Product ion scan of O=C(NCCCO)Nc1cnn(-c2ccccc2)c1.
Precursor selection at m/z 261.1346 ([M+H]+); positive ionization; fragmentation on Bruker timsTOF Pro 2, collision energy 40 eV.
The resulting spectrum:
76.077	2	C3H10NO+
77.038	21	C6H5+
79.053	3	C6H7+
92.049	2
102.035	9
104.049	40
106.065	56
116.050	64
130.029	4
131.061	60
132.045	9
133.077	25
141.045	4	C9H5N2+
143.061	74	C9H7N2+
158.070	32	C9H8N3+
159.056	22
160.087	12	C9H10N3+
168.056	33	C10H6N3+
185.058	3
186.066	100	C10H8N3O+
